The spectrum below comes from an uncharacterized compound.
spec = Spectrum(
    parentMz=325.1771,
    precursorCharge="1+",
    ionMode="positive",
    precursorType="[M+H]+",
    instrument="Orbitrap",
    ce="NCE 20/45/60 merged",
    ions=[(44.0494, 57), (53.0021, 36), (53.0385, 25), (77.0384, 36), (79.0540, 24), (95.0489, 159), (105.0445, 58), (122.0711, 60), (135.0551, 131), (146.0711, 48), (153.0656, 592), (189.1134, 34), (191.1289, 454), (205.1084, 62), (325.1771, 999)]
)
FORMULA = C17H20N6O
SMILES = O=C(c1cc(C2CC2)[nH]n1)N1CC2CN(c3ncccn3)CC2C1
